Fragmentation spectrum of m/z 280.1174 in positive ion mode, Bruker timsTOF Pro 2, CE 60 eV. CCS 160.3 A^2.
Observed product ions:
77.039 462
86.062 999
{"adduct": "[M+H]+", "neutral_mass": "279.1107", "formula": "C14H17NO5", "diagnostic_ions": "77.039 = phenyl", "rdbe": "7", "groups": "carboxylic acid, amide, benzene ring, morpholine", "smiles": "CC(Oc1ccccc1)C(=O)N1CCOCC1C(=O)O"}
